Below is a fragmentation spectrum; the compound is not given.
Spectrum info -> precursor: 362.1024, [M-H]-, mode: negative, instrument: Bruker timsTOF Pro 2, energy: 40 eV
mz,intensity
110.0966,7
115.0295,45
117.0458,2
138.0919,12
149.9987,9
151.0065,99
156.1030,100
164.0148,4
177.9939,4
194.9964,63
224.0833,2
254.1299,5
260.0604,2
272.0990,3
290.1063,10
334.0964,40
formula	C16H18ClN5O3
groups	carboxylic acid, amide, benzene ring, piperidine, aryl chloride
smiles	O=C(O)CCC1CCCCN1C(=O)c1ccc(-n2cnnn2)cc1Cl
